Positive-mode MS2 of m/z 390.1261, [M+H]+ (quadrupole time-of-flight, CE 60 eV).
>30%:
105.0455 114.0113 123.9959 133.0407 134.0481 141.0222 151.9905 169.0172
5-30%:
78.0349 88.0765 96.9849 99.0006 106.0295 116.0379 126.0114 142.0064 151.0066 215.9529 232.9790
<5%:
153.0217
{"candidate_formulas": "C15H16FN9OS (+1.5 ppm), C16H24ClN3O4S (+3.1 ppm), C12H22F3N5O2S2 (+5.5 ppm), C14H23F3NO6P (-6.9 ppm); 130 CHNOPSFCl formulas within 10 ppm", "formula": "C16H24ClN3O4S", "fragments": "215.9529 C7H3ClNO3S+; 169.0172 C7H6ClN2O+; 151.9905 C7H3ClNO+", "smiles": "CCC(C)(C)NC(=O)c1ccc(NS(=O)(=O)N2CC(OC)C2)cc1Cl"}
